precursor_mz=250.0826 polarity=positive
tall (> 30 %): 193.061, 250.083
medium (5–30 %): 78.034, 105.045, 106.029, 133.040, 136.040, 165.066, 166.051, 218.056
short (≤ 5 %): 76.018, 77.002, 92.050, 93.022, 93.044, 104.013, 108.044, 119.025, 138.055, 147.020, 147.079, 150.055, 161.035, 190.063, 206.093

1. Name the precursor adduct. [M+H]+
2. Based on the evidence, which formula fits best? C11H11N3O4
3. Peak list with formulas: 218.056 C10H8N3O3+, 206.093 C10H12N3O2+, 161.035 C8H5N2O2+
4. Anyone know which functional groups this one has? ester; methoxy; pyridine; pyrimidine
5. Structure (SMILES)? COC(=O)c1cnc2c(c1)c(=O)n(C)c(=O)n2C
6. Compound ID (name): methyl 1,3-dimethyl-2,4-dioxo-1H,2H,3H,4H-pyrido[2,3-d]pyrimidine-6-carboxylate
7. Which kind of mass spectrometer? Bruker timsTOF Pro 2
8. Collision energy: 20/40/60 eV combined
9. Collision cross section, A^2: 152.7
